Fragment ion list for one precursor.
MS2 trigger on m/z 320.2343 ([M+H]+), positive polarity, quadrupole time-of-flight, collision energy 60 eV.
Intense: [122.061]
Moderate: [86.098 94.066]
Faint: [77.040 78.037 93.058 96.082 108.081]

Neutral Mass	319.2260
Precursor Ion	C18H30N3O2+
Fragments	122.061 C7H8NO+, 94.066 C6H8N+, 86.098 C5H12N+
Formula	C18H29N3O2
Rdbe	6
Groups	amide, tertiary amine, piperidine
Smiles	Cc1ccc(C(=O)NCC2(N3CCCCC3)CCOCC2)n1C
